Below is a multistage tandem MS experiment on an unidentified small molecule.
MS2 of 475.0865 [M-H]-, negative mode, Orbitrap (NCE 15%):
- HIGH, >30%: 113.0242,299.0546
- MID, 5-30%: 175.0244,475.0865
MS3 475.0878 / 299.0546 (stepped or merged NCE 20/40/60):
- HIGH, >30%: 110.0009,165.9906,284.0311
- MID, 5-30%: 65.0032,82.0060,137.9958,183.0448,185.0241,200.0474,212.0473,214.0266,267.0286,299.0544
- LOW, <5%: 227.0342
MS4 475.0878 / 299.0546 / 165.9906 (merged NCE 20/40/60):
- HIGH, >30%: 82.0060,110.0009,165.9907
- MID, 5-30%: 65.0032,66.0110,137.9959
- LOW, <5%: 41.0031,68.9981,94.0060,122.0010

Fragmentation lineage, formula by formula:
C22H19O12-, minus C6H8O6 gives C16H11O6-
FORMULA	C22H20O12
SMILES	COc1c(OC2OC(C(=O)O)C(O)C(O)C2O)cc2oc(-c3ccccc3O)cc(=O)c2c1O
